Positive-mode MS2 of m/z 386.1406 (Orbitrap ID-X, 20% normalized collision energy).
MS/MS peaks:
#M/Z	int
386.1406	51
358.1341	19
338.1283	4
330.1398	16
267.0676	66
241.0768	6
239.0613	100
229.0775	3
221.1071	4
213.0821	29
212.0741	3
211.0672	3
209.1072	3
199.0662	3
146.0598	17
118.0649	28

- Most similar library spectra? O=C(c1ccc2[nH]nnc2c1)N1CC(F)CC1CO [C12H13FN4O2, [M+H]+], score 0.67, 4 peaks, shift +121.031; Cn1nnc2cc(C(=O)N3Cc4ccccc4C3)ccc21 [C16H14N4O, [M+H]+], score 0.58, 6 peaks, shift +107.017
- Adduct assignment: [M+H]+
- Candidate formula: C22H16FN5O
- What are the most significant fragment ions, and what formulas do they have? 267.0676 C14H8FN4O+, 146.0598 C9H8NO+, 118.0649 C8H8N+
- Rings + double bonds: 17
- Groups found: amide, benzene ring, pyridine, aryl fluoride
- Canonical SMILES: O=C(c1nnn(-c2ccccc2F)c1-c1ccccn1)N1CCc2ccccc21
